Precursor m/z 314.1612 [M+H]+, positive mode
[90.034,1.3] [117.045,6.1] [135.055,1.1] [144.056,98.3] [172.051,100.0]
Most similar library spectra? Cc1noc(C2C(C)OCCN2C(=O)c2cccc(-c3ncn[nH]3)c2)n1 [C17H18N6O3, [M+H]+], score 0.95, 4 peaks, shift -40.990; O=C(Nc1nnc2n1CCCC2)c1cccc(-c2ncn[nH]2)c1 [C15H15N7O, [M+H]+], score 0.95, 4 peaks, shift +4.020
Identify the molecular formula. C16H19N5O2
Rings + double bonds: 10
Detected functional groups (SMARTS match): amide, benzene ring, piperidine
Identify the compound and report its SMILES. CNC(=O)C1CCCCN1C(=O)c1cccc(-c2ncn[nH]2)c1
Instrument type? Orbitrap ID-X
Energy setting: NCE 60%
